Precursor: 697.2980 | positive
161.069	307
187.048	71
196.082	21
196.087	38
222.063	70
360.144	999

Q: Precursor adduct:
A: [2M+Na]+
Q: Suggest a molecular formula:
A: C18H19N5O2
Q: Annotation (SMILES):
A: Cc1ccn(C)c(=O)c1NC(=O)Nc1ccn(Cc2ccccc2)n1
Q: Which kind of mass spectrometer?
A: Bruker timsTOF Pro 2
Q: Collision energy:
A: 20/40/60 eV combined
Q: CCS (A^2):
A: 252.3
